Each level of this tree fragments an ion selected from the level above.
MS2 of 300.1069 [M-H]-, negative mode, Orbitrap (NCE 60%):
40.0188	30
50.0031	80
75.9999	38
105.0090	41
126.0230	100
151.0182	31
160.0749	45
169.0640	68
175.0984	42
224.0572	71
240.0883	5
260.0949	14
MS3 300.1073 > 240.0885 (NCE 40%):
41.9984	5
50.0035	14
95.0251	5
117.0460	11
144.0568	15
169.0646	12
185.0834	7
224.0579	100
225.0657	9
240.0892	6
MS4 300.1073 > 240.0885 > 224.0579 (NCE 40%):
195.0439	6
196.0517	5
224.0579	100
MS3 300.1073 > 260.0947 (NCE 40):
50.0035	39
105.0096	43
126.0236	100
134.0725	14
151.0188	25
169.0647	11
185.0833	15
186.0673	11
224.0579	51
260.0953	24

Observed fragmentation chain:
C12H13F3N5O- -(F3H3)-> C12H10N5O- -(CH4)-> C11H6N5O-
C12H13F3N5O- -(F2H2)-> C12H11FN5O-
{"formula": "C12H14F3N5O", "smiles": "Cc1nn(C)c(C)c1-c1cc(C(=O)NCC(F)(F)F)[nH]n1"}
